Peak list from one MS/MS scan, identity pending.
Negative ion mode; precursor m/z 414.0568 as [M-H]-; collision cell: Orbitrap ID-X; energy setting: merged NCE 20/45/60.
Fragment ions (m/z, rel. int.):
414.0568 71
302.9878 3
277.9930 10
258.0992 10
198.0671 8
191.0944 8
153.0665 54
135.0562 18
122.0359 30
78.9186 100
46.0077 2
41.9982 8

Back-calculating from [M-H]-, 414.0568 + 1.0073 yields a neutral mass of 415.0641 Da.
Elemental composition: C18H18BrN5O2, -0.7 ppm, RDBE 12.
Consistent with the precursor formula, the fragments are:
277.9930 C11H9BrN3O-, loss of C7H8N2O
258.0992 C12H12N5O2-, loss of C6H5Br
198.0671 C11H8N3O-, loss of C7H9BrN2O
135.0562 C7H7N2O-, loss of C11H10BrN3O
122.0359 C5H4N3O-, loss of C13H13BrN2O
78.9186 Br-, loss of C18H17N5O2; bromide
41.9982 CNO-, loss of C17H17BrN4O; cyanate
The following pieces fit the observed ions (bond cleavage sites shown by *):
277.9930 *n1nc(C)cc1NC(=O)c1ccccc1Br
258.0992 *C(=O)Nc1cc(C)nn1-c1nc(=O)cc(CCC)[nH]1
198.0671 *c1ccccc1C(=O)Nc1cc(C)nn1*
135.0562 *c1nc(=O)cc(CCC)[nH]1
Best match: CCCc1cc(=O)nc(-n2nc(C)cc2NC(=O)c2ccccc2Br)[nH]1 [C18H18BrN5O2]
